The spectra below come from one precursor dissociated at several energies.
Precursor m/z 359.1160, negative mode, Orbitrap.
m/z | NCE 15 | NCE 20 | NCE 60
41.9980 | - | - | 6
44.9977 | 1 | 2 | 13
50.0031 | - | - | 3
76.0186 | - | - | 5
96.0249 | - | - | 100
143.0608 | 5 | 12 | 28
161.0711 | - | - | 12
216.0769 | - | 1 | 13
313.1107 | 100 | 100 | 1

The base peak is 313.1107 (C16H14FN4O2-) when the collision energy is low and 96.0249 (C5H3FN-) when it is high.
Adduct: [M+HCOO]-
Fragments: 313.1107 C16H14FN4O2-; 216.0769 C11H10N3O2-; 143.0608 C9H7N2-; 96.0249 C5H3FN-
Formula: C16H15FN4O2
Smiles: O=C(NCc1cncc(N2CCCC2=O)c1)c1cncc(F)c1
